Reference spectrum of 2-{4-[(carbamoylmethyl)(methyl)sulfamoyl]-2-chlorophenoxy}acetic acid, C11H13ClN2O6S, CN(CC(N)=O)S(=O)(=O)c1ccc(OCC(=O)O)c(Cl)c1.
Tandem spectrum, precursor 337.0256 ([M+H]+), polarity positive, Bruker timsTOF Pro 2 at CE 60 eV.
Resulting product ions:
65.039  6 / 75.023  25 / 77.039  20 / 79.019  12 / 86.999  5 / 94.043  11 / 99.000  25 / 107.014  34 / 108.984  28 / 111.000  82 / 114.995  67 / 125.987  34 / 138.994  21 / 140.975  29 / 142.990  100 / 154.990  16
CCS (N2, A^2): 170.2
